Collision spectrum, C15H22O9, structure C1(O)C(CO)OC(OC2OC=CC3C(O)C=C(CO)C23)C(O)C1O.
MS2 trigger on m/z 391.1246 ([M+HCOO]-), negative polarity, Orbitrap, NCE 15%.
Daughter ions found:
44.998 ... 0.62 <CHO2->; 183.066 ... 1.00 <C9H11O4->; 345.117 ... 0.36 <C15H21O9->; 391.123 ... 0.31
